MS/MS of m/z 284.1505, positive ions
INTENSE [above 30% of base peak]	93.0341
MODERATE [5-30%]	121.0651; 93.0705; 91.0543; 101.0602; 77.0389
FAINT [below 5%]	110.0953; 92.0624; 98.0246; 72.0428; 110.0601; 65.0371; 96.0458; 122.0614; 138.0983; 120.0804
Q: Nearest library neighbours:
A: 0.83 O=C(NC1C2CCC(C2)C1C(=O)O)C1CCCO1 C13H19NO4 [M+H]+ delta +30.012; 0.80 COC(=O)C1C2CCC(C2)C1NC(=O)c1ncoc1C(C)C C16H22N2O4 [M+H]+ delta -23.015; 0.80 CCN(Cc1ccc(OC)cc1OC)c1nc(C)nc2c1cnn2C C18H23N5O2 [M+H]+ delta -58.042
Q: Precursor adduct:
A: [M+H]+
Q: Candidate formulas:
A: C15H17N5O (-0.3 ppm), C11H22FNO6 (+0.4 ppm), C14H21NO5 (+4.4 ppm), C12H23F2NO2S (+5.2 ppm), C14H22ClN3O (-6.8 ppm); 16 CHNOPSFCl formulas within 10 ppm
Q: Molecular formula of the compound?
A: C14H21NO5
Q: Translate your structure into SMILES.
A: CC1OCCOC1C(=O)NC1C2CCC(C2)C1C(=O)O
Q: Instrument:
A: Bruker timsTOF Pro 2
Q: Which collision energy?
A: 60 eV
Q: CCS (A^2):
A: 162.2
